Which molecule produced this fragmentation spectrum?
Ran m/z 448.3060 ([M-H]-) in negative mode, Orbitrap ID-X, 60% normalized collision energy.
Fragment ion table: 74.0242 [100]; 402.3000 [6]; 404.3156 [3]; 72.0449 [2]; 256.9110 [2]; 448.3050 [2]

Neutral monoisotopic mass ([M-H]-): 448.3060 + 1.0073 = 449.3133 Da
16 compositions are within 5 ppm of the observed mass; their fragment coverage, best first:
C21H44ClN5O3 0.0 ppm, 98%
C20H44N5O4P +0.4 ppm, 98%
C19H40FN7O4 +1.5 ppm, 98%
C26H43NO5 -1.9 ppm, 98%
Rather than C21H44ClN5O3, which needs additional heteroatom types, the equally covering C26H43NO5 is selected (-1.9 ppm, RDBE 6).
Working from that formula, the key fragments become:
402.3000 C25H40NO3-, loss of formic acid (or H2O + CO) (CH2O2)
74.0242 C2H4NO2-, loss of C24H38O3; glycinate
Annotation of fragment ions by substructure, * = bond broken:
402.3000 *CNC(=O)CCC(C)C1CCC2C3CCC4CC(O)CCC4(C)C3CC(O)C12C
74.0242 *NCC(=O)O
Output: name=Glycodeoxycholic acid; formula=C26H43NO5; smiles=CC(CCC(=O)NCC(=O)O)C1CCC2C3CCC4CC(O)CCC4(C)C3CC(O)C12C
Natural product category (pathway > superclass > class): Terpenoids > Steroids > Cholane steroids
Organisms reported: Streptomyces nigra, Caenorhabditis elegans
